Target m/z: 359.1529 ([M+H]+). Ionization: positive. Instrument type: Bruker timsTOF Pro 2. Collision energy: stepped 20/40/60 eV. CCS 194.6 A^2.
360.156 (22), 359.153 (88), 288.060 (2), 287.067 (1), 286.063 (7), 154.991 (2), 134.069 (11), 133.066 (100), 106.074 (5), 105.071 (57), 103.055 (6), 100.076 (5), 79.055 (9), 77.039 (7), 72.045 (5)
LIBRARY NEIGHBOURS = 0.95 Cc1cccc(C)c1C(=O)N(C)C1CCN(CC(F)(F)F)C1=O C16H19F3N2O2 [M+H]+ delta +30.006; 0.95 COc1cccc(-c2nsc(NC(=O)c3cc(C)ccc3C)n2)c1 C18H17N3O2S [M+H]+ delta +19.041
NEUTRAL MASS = 358.1448
FORMULA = C20H23ClN2O2
FRAGMENTS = 286.063 C16H13ClNO2+, 133.066 C9H9O+, 105.071 C8H9+, 103.055 C8H7+, 77.039 C6H5+
SMILES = CCN(CC)C(=O)c1ccc(NC(=O)c2cccc(C)c2C)cc1Cl
NAME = 2-chloro-4-(2,3-dimethylbenzamido)-N,N-diethylbenzamide
